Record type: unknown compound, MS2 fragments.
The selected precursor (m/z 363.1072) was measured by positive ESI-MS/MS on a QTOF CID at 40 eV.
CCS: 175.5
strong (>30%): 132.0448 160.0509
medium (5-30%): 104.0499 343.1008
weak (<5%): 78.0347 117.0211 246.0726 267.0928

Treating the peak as [M+H]+ leaves a neutral of 363.1072 - 1.0073 = 362.0999 Da.
Of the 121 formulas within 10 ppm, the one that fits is C17H13F3N4O2 (+2.4 ppm, RDBE 12).
Interpreting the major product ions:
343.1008 C17H13F2N4O2+, loss of hydrogen fluoride (FH)
160.0509 C8H6N3O+, loss of C9H8F3NO
132.0448 C8H6NO+, loss of C9H8F3N3O
104.0499 C7H6N+, loss of C10H8F3N3O2
Likely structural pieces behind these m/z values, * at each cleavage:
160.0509 *C(=O)c1ccc2c(c1)nnn2C
132.0448 *c1ccc2c(c1)N(*)CCO2
Answer: C17H13F3N4O2, Cn1nnc2cc(C(=O)N3CCOc4ccc(C(F)(F)F)cc43)ccc21
